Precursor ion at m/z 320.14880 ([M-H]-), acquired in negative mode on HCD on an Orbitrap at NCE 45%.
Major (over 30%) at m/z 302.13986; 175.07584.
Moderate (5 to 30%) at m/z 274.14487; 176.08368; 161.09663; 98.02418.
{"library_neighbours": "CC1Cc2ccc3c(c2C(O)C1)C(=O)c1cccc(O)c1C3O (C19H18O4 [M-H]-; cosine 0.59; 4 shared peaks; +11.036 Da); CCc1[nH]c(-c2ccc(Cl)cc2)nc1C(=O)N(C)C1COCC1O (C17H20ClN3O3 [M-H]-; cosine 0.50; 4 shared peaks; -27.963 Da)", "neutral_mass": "321.1576", "formula": "C17H23NO5", "smiles": "COc1ccc(C2(CNC(=O)CCC(=O)O)CCOCC2)cc1", "name": "4-({[4-(4-methoxyphenyl)tetrahydro-2H-pyran-4-yl]methyl}amino)-4-oxobutanoic acid"}
